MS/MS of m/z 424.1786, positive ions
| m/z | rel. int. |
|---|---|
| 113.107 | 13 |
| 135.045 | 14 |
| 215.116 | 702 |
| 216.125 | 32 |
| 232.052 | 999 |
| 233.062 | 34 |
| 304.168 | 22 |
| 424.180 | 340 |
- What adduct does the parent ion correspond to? [M+Na]+
- what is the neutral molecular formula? C20H27N5O2S
- Candidate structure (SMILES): O=C(Nc1nnc(C2CCCCC2)s1)N1CCN(Cc2cccc(O)c2)CC1
- Chemical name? N-(5-cyclohexyl-1,3,4-thiadiazol-2-yl)-4-[(3-hydroxyphenyl)methyl]piperazine-1-carboxamide
- Which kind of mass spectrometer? Bruker timsTOF Pro 2
- CE: 20 eV
- CCS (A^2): 205.6
